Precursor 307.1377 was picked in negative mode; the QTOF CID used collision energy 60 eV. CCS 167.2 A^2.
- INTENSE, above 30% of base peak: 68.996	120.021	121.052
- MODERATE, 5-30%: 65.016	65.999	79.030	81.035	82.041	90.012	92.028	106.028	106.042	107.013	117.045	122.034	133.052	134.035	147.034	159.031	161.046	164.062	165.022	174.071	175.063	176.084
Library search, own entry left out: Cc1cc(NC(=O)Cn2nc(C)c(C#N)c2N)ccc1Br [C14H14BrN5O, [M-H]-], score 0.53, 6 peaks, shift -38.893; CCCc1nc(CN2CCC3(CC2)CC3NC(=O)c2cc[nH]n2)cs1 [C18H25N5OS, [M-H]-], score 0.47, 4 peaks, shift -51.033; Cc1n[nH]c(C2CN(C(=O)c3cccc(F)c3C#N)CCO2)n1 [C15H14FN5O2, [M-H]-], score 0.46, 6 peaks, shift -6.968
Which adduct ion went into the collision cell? [M-H]-
Q: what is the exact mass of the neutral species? 308.1460
Empirical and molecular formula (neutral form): C12H19F3N4O2
Moieties: amide; alcohol; pyrazole; trifluoromethyl
Compound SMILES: CC(C)(C)C(NC(=O)c1cnn(CCO)c1N)C(F)(F)F
Compound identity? 5-amino-1-(2-hydroxyethyl)-N-(1,1,1-trifluoro-3,3-dimethylbutan-2-yl)-1H-pyrazole-4-carboxamide
